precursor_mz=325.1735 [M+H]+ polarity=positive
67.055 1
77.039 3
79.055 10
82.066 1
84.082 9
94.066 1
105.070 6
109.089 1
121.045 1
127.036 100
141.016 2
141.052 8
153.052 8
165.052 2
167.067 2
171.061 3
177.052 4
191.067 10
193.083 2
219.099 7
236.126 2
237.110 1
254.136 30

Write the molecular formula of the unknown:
C17H22F2N2O2
Assign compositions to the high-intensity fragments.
254.136 C14H18F2NO+; 191.067 C12H9F2+; 153.052 C9H7F2+; 127.036 C7H5F2+; 84.082 C5H10N+
Top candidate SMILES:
CCNC(=O)N1C2CCC1CC(O)(Cc1ccc(F)cc1F)C2
MS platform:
Bruker timsTOF Pro 2
Which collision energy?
40 eV
CCS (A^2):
175.6
